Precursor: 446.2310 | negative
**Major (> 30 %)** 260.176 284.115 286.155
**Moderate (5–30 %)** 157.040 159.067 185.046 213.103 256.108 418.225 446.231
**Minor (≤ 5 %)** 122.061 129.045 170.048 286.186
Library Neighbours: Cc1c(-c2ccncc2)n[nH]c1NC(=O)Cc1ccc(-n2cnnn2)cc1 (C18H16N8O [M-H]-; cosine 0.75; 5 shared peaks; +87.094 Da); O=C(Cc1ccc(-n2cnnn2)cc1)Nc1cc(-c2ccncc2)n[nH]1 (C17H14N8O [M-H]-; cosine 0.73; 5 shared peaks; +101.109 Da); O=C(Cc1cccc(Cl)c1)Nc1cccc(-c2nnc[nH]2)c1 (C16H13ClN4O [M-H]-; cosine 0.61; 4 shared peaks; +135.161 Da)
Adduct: [M-H]-
Formula: C24H29N7O2
Fragments: 286.155 C16H20N3O2-, 284.115 C14H14N5O2-, 260.176 C15H22N3O-, 256.108 C14H14N3O2-, 213.103 C13H13N2O-, 185.046 C9H5N4O-, 159.067 C8H7N4-, 129.045 C8H5N2-
Smiles: CCCC(NC(=O)Cc1ccc(-n2cnnn2)cc1)C(=O)Nc1cccc(N2CCCC2)c1
Instrument: Orbitrap ID-X
Collision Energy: NCE 20%
